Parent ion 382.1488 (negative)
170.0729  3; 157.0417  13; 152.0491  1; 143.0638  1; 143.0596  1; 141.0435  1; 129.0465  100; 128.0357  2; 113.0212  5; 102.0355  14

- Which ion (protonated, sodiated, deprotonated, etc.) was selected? [M-H]-
- what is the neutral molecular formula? C20H19F2N5O
- Precursor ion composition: C20H18F2N5O-
- Substructures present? amide, benzene ring, piperidine, aryl fluoride
- Identify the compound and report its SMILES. O=C(Cc1ccc(-n2cnnn2)cc1)N1CCC(c2cccc(F)c2F)CC1
- Which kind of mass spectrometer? Bruker timsTOF Pro 2
- CE: 60 eV
- Collision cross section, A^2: 199.6
